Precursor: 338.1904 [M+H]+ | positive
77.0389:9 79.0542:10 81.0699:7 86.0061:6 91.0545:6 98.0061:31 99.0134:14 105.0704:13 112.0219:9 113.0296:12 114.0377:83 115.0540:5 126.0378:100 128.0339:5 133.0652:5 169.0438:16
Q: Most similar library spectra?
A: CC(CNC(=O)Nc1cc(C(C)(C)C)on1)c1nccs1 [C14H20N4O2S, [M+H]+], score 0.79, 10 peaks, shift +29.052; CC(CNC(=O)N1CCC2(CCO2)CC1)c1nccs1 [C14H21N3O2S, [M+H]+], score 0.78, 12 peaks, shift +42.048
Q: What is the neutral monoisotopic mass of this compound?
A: 337.1824
Q: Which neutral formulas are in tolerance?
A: C10H27N9S2 (+0.1 ppm), C12H22F3N7O (-2.0 ppm), C17H27N3O2S (+2.2 ppm), C16H26F3NO3 (-9.9 ppm); 30 CHNOPSFCl formulas within 10 ppm
Q: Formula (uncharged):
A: C17H27N3O2S
Q: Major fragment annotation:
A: 169.0438 C7H9N2OS+; 126.0378 C6H8NS+; 114.0377 C5H8NS+; 99.0134 C4H5NS+; 98.0061 C4H4NS+
Q: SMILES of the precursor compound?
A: CC(CNC(=O)NC1CCOC2(CCCCC2)C1)c1nccs1
Q: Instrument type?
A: Bruker timsTOF Pro 2
Q: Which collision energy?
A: 60 eV
Q: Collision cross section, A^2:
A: 187.9
